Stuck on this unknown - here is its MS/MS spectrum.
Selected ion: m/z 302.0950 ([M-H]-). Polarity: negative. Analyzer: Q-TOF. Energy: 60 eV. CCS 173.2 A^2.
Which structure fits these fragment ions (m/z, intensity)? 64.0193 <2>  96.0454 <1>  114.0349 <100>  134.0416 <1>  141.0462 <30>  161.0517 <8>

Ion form [M-H]-; neutral M computed as 302.0950 + 1.0073 = 303.1023.
Mass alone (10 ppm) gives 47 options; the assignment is C15H14FN3O3, error +1.2 ppm, RDBE 10.
Fragments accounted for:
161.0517 C9H6FN2-, loss of C6H7NO3
141.0462 C9H5N2-, loss of C6H8FNO3
Fragments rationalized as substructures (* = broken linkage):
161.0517 *c1ccc(-n2cccn2)c(F)c1
141.0462 *c1ccc(-n2cccn2)c(*)c1
The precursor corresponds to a C15H14FN3O3 species with structure O=C(O)C1CCCN1C(=O)c1ccc(-n2cccn2)c(F)c1.
